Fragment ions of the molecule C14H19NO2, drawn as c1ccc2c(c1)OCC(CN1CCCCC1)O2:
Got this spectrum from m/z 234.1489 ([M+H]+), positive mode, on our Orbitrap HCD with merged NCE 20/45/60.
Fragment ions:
| m/z | rel. int. | ion |
|---|---|---|
| 70.065 | 4 | C4H8N+ |
| 84.081 | 90 | C5H10N+ |
| 98.096 | 34 | C6H12N+ |
| 110.096 | 10 | C7H12N+ |
| 121.028 | 5 | C7H5O2+ |
| 124.112 | 11 | C8H14N+ |
| 126.128 | 90 | C8H16N+ |
| 234.149 | 100 | C14H20NO2+ |
